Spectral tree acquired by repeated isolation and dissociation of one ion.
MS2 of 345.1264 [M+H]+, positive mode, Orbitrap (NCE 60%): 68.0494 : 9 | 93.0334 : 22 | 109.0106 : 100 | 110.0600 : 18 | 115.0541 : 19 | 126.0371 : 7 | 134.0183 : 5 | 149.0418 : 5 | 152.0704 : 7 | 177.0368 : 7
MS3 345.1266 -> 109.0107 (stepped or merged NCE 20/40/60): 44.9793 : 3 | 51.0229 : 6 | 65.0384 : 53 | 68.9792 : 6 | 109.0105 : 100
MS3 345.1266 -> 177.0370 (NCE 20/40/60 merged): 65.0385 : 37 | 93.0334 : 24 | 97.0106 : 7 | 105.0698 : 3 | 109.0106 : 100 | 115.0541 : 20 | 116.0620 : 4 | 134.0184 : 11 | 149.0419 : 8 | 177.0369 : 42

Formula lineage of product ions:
C18H21N2O3S+ -(C12H16N2O3)-> C6H5S+
C18H21N2O3S+ -(C8H12N2O2)-> C10H9OS+
Deduce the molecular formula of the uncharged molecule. C18H20N2O3S. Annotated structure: Cc1noc(C)c1CCC(=O)NCC(c1ccsc1)c1ccco1.
